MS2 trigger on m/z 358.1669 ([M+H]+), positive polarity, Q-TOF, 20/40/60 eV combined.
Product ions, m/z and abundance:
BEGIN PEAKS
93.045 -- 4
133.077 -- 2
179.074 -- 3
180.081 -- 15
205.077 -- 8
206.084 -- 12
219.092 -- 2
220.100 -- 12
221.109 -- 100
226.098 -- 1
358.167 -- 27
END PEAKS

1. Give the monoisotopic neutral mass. 357.1590
2. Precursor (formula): C21H20N5O+
3. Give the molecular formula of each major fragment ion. 221.109 C15H13N2+; 220.100 C15H12N2+; 206.084 C14H10N2+; 205.077 C14H9N2+; 93.045 C5H5N2+
4. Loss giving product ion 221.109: C6H7N3O
5. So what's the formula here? C21H19N5O
6. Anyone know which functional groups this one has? amide, benzene ring, imidazole, pyrimidine
7. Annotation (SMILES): c1ccc2nc(C(NC(=O)c3ccnc(C)n3)c3ccccc3)n(C)c2c1
8. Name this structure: 2-methyl-N-[(1-methyl-1H-1,3-benzodiazol-2-yl)(phenyl)methyl]pyrimidine-4-carboxamide
